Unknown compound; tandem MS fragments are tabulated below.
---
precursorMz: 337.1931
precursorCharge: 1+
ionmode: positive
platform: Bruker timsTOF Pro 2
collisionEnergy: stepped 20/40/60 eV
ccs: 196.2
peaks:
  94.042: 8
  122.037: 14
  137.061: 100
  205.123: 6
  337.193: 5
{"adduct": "[M+H]+", "neutral_mass": "336.1849", "precursor_ion": "C18H26FN2O3+", "formula": "C18H25FN2O3", "groups": "amide; methoxy; secondary amine; benzene ring; pyrrolidine", "smiles": "COc1cc(CNC(=O)C2(F)CCNC2)ccc1OC1CCCC1"}
